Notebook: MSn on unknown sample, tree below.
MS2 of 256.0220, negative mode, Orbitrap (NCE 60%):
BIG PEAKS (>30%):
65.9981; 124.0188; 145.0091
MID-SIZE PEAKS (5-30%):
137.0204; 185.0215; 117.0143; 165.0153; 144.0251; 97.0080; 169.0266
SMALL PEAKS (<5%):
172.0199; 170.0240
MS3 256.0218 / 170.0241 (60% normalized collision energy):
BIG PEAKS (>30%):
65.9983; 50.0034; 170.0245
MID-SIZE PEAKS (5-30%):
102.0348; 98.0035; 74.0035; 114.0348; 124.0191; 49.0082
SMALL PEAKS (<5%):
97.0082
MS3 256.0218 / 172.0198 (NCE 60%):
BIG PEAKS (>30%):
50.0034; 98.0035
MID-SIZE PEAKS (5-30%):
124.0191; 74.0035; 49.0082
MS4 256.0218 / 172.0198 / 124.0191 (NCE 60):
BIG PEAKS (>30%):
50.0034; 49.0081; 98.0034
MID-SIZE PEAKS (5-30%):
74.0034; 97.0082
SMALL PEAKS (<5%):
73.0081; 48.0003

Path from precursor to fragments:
C11H5F3NO3-, minus CHF3O gives C10H4NO2-
C11H5F3NO3-, minus CH2F2O2 gives C10H3FNO-, minus CHFO gives C9H2N-
- Which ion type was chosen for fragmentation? [M-H]-
- Assigned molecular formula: C11H6F3NO3
- What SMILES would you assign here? O=C(O)c1cnoc1-c1ccccc1C(F)(F)F
